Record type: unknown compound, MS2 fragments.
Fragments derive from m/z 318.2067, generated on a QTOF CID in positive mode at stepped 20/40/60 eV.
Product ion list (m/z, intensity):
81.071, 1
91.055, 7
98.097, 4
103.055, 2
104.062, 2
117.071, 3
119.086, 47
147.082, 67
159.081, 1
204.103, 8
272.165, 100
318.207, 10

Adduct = [M+H]+
Neutral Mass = 317.1991
Precursor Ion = C19H28NO3+
Fragments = 272.165 C17H22NO2+, 204.103 C12H14NO2+, 147.082 C10H11O+, 119.086 C9H11+, 91.055 C7H7+
Neutral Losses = C2H6O (ethanol) to 272.165
Diagnostic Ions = 91.055 = benzyl/tropylium
Formula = C19H27NO3
Rdbe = 7
Groups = amide, benzene ring, piperidine
Name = 1-(5,6-dimethyl-2,3-dihydro-1-benzofuran-3-carbonyl)-4-ethoxy-4-methylpiperidine
Smiles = CCOC1(C)CCN(C(=O)C2COc3cc(C)c(C)cc32)CC1
